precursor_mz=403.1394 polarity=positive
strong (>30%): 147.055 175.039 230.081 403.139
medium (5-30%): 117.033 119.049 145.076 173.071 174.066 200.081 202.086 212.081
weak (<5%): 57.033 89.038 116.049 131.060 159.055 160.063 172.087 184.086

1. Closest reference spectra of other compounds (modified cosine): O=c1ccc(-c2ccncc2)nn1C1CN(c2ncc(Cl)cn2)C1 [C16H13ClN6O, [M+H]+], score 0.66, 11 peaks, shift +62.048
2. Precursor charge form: [M+H]+
3. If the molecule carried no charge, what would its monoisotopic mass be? 402.1328
4. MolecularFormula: C22H18N4O4
5. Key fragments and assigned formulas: 230.081 C13H12NO3+; 212.081 C12H10N3O+; 175.039 C10H7O3+
6. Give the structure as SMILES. COc1cccc2cc(C(=O)N3CC(n4nc(-c5ccncc5)ccc4=O)C3)oc12
7. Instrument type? Orbitrap ID-X
8. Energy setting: stepped or merged NCE 20/30/60
